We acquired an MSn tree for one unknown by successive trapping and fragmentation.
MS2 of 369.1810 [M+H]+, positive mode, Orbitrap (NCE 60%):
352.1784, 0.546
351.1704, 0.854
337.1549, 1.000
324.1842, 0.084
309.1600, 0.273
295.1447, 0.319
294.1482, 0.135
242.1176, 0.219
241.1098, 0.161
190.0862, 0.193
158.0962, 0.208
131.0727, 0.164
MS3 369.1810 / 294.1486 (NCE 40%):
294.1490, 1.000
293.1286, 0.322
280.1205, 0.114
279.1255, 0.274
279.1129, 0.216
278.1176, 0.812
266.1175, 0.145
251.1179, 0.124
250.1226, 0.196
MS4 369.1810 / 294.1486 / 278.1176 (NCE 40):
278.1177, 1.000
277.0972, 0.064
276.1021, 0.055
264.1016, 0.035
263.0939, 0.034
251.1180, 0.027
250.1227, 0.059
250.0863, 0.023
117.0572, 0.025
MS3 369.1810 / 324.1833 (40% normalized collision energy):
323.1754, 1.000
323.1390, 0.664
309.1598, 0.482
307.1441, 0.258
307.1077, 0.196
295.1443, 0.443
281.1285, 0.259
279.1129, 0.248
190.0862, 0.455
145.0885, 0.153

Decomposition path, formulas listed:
C21H25N2O4+, minus C2H5NO2 gives C19H20NO2+, minus CH4 gives C18H16NO2+
C21H25N2O4+, minus CHO2 gives C20H24N2O2+
1. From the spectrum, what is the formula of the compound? C21H24N2O4
2. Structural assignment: COc1cc2c(cc1OC)N1C(=O)CC34C=CC[N+]5([O-])CCC2C(CC3)C145
